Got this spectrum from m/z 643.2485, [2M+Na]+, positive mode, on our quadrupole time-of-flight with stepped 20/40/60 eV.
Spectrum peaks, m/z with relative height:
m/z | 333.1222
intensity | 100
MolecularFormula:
C18H18N2O3
